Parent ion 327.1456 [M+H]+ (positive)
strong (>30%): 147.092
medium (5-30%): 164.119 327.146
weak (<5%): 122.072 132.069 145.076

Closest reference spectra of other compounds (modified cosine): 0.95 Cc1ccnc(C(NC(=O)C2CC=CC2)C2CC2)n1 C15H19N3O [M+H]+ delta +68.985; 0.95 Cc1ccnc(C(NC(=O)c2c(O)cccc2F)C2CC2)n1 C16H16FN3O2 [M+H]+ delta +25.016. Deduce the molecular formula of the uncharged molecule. C17H18N4O3. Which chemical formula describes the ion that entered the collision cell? C17H19N4O3+. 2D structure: Cc1ccnc(C(NC(=O)Cc2ccc([N+](=O)[O-])cc2)C2CC2)n1. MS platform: Bruker timsTOF Pro 2. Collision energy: 20 eV. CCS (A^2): 181.0.
